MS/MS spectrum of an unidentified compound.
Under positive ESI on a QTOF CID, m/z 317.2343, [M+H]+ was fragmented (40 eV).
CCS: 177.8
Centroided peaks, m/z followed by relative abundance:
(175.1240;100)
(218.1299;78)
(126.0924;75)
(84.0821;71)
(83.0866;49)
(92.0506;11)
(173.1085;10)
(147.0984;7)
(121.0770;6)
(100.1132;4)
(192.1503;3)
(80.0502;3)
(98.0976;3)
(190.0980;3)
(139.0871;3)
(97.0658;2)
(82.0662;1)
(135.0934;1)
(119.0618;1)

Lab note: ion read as [M+H]+, so M = 317.2343 - 1.0073 = 316.2270 Da.
The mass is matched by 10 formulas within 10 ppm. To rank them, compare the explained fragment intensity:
C18H28N4O +2.3 ppm, 98%
C16H33N2O2P -3.0 ppm, 68%
C17H33ClN2O -3.5 ppm, 66%
On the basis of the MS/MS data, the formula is C18H28N4O (+2.3 ppm; 7 rings and double bonds).
Observed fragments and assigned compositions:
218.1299 C12H16N3O+, loss of C6H13N
175.1240 C11H15N2+, loss of C7H14N2O
173.1085 C11H13N2+, loss of C7H16N2O
126.0924 C7H12NO+, loss of C11H17N3
121.0770 C7H9N2+, loss of C11H20N2O
100.1132 C6H14N+, loss of C12H15N3O
92.0506 C6H6N+, loss of C12H23N3O
84.0821 C5H10N+, loss of C13H19N3O; tetrahydropyridinium (piperidine type)
83.0866 C6H11+, loss of C12H18N4O
Portions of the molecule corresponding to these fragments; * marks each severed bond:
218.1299 *C(=O)NC1CCN(Cc2ccncc2)CC1
175.1240 *C1CCN(Cc2ccncc2)CC1
173.1085 *C1CCN(Cc2ccncc2)CC1
126.0924 *C(=O)N1CCCC1(C)C
Record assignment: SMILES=CC1(C)CCCN1C(=O)NC1CCN(Cc2ccncc2)CC1; formula=C18H28N4O
